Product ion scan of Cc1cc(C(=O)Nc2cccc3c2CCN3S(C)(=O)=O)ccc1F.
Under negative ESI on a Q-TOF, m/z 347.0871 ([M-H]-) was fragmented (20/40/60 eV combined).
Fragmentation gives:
267.0945|100  347.0878|88
157.0409|17  109.0464|5
249.0844|3  241.0912|3
130.0533|2
Collision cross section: 183.0
